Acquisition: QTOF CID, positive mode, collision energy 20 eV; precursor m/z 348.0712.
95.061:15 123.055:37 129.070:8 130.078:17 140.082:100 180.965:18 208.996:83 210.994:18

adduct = [M+H]+
neutral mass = 347.0633
formula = C16H18BrN3O
rdbe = 9
groups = amide, benzene ring, pyrazole, aryl bromide
smiles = c1(C2(NC(=O)Cc3cc(C)[nH]n3)CCC2)ccc(Br)cc1
